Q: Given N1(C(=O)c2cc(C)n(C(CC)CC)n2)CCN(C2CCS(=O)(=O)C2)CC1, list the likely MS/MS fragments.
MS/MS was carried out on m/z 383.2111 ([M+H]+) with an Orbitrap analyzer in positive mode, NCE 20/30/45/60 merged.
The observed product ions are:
INTENSE (> 30 %): [109.0394, 127.0501, 179.1179, 197.1284, 383.2106]
MODERATE (5–30 %): [313.1330]
FAINT (≤ 5 %): [53.0384, 135.0441, 152.0816, 205.1006, 222.1603]
